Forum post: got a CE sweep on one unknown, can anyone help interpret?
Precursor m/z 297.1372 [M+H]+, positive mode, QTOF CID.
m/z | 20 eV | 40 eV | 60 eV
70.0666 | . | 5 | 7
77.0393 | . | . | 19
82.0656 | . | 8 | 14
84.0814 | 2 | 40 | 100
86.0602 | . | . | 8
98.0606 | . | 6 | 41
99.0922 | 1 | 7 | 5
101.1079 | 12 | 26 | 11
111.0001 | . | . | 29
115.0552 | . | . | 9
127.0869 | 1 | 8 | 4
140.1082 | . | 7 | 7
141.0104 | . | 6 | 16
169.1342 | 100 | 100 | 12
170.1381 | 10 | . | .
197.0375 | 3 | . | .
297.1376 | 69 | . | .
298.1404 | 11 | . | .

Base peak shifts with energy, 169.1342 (C9H17N2O+) first, then 84.0814 (C5H10N+) at the top of the ramp.
1. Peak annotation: 169.1342 C9H17N2O+; 141.0104 C7H6ClO+; 111.0001 C6H4Cl+; 101.1079 C5H13N2+; 98.0606 C5H8NO+; 84.0814 C5H10N+; 82.0656 C5H8N+; 77.0393 C6H5+
2. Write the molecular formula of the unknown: C15H21ClN2O2
3. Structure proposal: c1(OCCCC(=O)N2CCC(CN)C2)ccccc1Cl
